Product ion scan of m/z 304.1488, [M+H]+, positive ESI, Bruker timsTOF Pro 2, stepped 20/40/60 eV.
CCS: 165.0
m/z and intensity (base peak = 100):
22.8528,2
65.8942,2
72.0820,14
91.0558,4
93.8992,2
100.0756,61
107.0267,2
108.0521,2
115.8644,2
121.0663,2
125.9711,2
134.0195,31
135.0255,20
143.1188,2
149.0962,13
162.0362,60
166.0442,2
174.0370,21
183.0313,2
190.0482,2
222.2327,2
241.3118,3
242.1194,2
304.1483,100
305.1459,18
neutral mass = 303.1405
candidate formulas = C21H18FN (-2.7 ppm), C16H21N3OS (+3.3 ppm), C12H21N3O6 (-5.0 ppm), C9H18FN9S (+8.4 ppm); 28 CHNOPSFCl formulas within 10 ppm
formula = C16H21N3OS
smiles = CN1CCOC(CNCc2nc(-c3ccccc3)cs2)C1
